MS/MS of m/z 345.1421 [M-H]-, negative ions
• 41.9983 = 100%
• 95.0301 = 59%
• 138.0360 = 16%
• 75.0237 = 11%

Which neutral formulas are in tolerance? C19H20F2N2O2 (+0.3 ppm), C16H24ClF5 (+2.0 ppm), C13H26Cl2F2N4 (-2.5 ppm), C15H29Cl2FO3 (+4.6 ppm); 32 CHNOPSFCl formulas within 5 ppm
Candidate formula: C19H20F2N2O2
Identify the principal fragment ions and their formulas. 138.0360 C7H5FNO-; 95.0301 C6H4F-; 75.0237 C6H3-; 41.9983 CNO-
Class-specific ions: 41.9983 = cyanate
Structure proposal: CC(C)(CNC(=O)c1cccc(F)c1)CNC(=O)c1cccc(F)c1
MS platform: Orbitrap ID-X
Which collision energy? NCE 60
